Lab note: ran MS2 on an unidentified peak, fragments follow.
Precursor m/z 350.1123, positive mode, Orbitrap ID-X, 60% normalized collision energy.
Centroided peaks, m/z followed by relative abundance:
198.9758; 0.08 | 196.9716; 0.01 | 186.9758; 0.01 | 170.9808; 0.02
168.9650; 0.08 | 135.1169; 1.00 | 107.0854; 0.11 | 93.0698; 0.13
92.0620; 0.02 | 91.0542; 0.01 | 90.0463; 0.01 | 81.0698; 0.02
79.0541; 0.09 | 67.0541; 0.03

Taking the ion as [M+H]+, the neutral mass is 350.1123 - 1.0073 = 349.1050 Da.
The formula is C18H24BrNO (+2.6 ppm, RDBE 7).
So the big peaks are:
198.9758 C8H8BrO+, loss of C10H17N
168.9650 C7H6Br+, loss of C11H19NO
135.1169 C10H15+, loss of C8H10BrNO
107.0854 C8H11+, loss of C10H14BrNO
93.0698 C7H9+, loss of C11H16BrNO
79.0541 C6H7+, loss of C12H18BrNO
The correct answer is ABMA, C18H24BrNO, SMILES N(Cc1cc(Br)ccc1OC)C12CC3CC(CC(C3)C1)C2.
